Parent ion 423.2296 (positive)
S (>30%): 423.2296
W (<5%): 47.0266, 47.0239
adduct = [M+H]+
formula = C26H26N6
instrument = Orbitrap ID-X
collision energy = NCE 20
